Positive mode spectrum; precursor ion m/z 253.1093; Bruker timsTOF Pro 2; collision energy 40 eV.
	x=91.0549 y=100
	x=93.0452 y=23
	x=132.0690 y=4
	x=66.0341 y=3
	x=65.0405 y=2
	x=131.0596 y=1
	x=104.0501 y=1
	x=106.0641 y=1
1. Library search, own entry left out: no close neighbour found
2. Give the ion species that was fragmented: [M+H]+
3. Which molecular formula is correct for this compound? C14H12N4O
4. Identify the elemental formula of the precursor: C14H13N4O+
5. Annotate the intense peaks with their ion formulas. 132.0690 C8H8N2+, 93.0452 C5H5N2+, 91.0549 C7H7+
6. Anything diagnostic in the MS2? 91.0549 = benzyl/tropylium
7. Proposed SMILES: Cc1cnc(-c2nc(Cc3ccccc3)no2)cn1
